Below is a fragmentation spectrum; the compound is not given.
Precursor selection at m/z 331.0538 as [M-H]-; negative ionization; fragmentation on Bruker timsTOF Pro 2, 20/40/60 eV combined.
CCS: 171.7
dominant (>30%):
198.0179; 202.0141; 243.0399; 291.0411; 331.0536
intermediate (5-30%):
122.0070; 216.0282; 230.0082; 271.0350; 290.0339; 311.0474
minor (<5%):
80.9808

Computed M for [M-H]-: 331.0538 + 1.0073 = 332.0611
Formula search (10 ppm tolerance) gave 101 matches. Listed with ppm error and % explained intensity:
C8H12ClF3N6O3 -0.2 ppm, 56%
C14H12F4N2OS +1.3 ppm, 81%
C9H10F2N8O2S -1.4 ppm, 66%
C8H14F2N4O6S +2.6 ppm, 55%
Top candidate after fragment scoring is C14H12F4N2OS at +1.3 ppm with RDBE 8.
Taking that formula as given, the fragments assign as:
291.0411 C14H9F2N2OS-, loss of F2H2
271.0350 C14H8FN2OS-, loss of F3H3
243.0399 C13H8FN2S-, loss of CH3F3O
202.0141 C8H6F2NOS-, loss of C6H5F2N
198.0179 C9H3F3NO-, loss of C5H8FNS
The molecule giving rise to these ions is Cc1nc(CC(=O)NC(c2ccc(F)cc2)C(F)(F)F)cs1 (C14H12F4N2OS).
